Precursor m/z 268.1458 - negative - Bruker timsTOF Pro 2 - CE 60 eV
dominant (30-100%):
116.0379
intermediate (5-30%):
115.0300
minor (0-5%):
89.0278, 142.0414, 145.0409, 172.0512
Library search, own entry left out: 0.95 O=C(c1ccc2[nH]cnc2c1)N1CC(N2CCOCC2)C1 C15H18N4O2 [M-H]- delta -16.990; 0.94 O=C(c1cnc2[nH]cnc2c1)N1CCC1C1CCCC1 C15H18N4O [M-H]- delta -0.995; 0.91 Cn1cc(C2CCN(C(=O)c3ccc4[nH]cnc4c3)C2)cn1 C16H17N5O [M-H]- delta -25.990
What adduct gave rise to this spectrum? [M-H]-
Give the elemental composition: C16H19N3O
Elucidated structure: O=C(c1ccc2[nH]cnc2c1)N1CCCC1C1CCC1
